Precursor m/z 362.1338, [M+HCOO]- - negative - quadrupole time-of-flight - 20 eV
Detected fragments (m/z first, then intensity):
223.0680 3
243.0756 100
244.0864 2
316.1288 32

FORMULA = C14H18F3N3O2
SMILES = CNC(=O)CC1(O)CCCN(c2ccc(C(F)(F)F)cn2)C1
